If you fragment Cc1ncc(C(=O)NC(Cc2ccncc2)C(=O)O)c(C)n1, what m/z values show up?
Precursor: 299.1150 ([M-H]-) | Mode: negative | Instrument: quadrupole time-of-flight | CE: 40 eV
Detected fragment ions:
78.034: 6% = C5H4N-, 92.050: 100% = C6H6N-, 104.050: 25% = C7H6N-, 107.061: 30% = C6H7N2-, 119.061: 9% = C7H7N2-, 148.040: 2% = C8H6NO2-, 150.067: 2% = C7H8N3O-, 162.067: 2% = C8H8N3O-
CCS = 172.1
